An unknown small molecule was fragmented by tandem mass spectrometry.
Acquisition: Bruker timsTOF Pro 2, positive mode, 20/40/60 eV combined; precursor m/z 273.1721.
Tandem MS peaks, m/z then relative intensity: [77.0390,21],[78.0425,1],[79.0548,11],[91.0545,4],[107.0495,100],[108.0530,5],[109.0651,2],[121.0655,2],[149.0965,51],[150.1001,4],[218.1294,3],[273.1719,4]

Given [M+H]+, one obtains M = 273.1721 - 1.0073 = 272.1648 Da.
Formula: C15H20N4O, +4.1 ppm, RDBE 8 (one of 11 candidates at 10 ppm).
MS2 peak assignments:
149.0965 C10H13O+, loss of C5H8N4
107.0495 C7H7O+, loss of C8H14N4
91.0545 C7H7+, loss of C8H14N4O; benzyl/tropylium
79.0548 C6H7+, loss of C9H14N4O
77.0390 C6H5+, loss of C9H16N4O; phenyl
Name: 1-(1-{[2-(propan-2-yloxy)phenyl]methyl}azetidin-3-yl)-1H-1,2,3-triazole; Formula: C15H20N4O; SMILES: CC(C)Oc1ccccc1CN1CC(n2ccnn2)C1
